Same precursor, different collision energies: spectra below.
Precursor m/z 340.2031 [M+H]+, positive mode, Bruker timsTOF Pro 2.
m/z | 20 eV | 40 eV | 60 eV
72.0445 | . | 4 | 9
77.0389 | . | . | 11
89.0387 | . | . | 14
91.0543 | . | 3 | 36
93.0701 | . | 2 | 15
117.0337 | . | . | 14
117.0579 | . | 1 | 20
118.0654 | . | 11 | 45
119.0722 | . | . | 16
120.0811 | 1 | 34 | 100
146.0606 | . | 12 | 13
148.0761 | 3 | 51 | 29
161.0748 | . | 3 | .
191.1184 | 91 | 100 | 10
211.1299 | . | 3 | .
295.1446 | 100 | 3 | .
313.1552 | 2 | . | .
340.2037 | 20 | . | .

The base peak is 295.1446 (C18H19N2O2+) when the collision energy is low and 120.0811 (C8H10N+) when it is high.
1. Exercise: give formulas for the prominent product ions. 295.1446 C18H19N2O2+, 191.1184 C11H15N2O+, 148.0761 C9H10NO+, 146.0606 C9H8NO+, 120.0811 C8H10N+, 118.0654 C8H8N+, 117.0579 C8H7N+, 117.0337 C8H5O+
2. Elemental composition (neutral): C20H25N3O2
3. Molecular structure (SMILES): CCc1ccccc1NC(=O)CNc1cc(C(=O)N(C)C)ccc1C
